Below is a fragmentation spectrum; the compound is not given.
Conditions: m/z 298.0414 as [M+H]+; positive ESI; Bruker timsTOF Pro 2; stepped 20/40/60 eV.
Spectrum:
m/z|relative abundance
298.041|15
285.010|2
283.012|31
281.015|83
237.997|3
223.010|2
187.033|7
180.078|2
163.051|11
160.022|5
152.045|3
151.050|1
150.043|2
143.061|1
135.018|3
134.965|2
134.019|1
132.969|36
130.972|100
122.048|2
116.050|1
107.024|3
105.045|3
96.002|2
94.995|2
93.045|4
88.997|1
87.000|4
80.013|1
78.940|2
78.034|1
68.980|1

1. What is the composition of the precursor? C12H13ClN3O2S+
2. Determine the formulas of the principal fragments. 281.015 C12H10ClN2O2S+, 163.051 C8H7N2O2+, 130.972 C5H4ClS+
3. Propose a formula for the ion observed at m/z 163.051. C8H7N2O2+
4. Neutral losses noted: H3N (ammonia) to 281.015
5. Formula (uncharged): C12H12ClN3O2S
6. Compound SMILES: COc1ncc(NCc2ccc(Cl)s2)cc1C(N)=O
